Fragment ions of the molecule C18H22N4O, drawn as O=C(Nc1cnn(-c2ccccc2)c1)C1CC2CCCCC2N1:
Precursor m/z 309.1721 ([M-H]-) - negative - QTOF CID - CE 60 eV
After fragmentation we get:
65.015 5
77.043 5
95.025 15
102.036 23
116.050 64
117.044 15
129.045 33
130.054 38
131.061 73
141.046 100
156.057 12
157.040 52
159.055 5
184.052 77
185.069 5
